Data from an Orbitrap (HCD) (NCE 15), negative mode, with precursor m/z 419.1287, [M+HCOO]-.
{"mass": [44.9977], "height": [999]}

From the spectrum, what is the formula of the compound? C19H22N2O4S. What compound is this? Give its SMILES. CCS(=O)(=O)C1CCN(C(=O)c2cnccc2Oc2ccccc2)CC1.
